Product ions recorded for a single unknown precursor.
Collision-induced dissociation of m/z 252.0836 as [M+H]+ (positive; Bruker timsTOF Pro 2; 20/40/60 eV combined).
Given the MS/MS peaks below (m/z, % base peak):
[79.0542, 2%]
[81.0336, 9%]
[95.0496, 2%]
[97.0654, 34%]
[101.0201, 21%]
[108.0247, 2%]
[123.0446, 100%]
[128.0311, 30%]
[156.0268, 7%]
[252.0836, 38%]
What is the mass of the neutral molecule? 251.0758
Fragmentation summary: 156.0268 C7H4F2NO+; 128.0311 C6H4F2N+; 123.0446 C7H7O2+; 97.0654 C6H9O+; 81.0336 C5H5O+
Fragment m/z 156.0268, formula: C7H4F2NO+
Which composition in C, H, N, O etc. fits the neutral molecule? C13H11F2NO2
rdbe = 8
What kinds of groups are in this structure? amide; benzene ring; furan; aryl fluoride
Name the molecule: N-(2,4-difluorophenyl)-2,5-dimethylfuran-3-carboxamide
Structure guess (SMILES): Cc1cc(C(=O)Nc2ccc(F)cc2F)c(C)o1
